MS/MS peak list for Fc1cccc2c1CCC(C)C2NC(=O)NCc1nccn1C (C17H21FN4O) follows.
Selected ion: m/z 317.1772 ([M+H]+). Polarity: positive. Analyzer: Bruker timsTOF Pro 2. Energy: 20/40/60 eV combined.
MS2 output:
95.0605 = 100 C5H7N2+; 112.0874 = 44 C5H10N3+; 138.0668 = 30 C6H8N3O+; 163.0924 = 17 C11H12F+; 135.0608 = 9 C9H8F+; 109.0449 = 8 C7H6F+; 317.1777 = 6 C17H22FN4O+; 123.0607 = 4 C8H8F+
CCS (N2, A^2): 177.3
